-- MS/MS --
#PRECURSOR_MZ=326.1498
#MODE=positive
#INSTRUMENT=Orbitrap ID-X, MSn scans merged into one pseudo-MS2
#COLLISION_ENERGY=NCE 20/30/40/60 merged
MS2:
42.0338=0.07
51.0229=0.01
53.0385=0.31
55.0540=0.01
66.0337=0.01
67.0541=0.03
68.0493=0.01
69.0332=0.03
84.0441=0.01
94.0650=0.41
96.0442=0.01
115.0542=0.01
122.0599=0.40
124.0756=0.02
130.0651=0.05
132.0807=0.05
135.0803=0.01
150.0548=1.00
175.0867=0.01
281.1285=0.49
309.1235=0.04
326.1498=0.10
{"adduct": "[M+H]+", "candidate_formulas": "C18H19N3O3 (-0.4 ppm), C13H22F3N3OS (-3.2 ppm), C12H25Cl2N5O (-3.4 ppm), C11H16FN9O2 (+4.4 ppm); 18 CHNOPSFCl formulas within 5 ppm", "formula": "C18H19N3O3", "fragments": "281.1285 C17H17N2O2+; 150.0548 C8H8NO2+; 122.0599 C7H8NO+; 94.0650 C6H8N+; 42.0338 C2H4N+", "smiles": "Cc1nc(C2CC2)oc1C(=O)N1Cc2ccccc2CC1C(N)=O"}
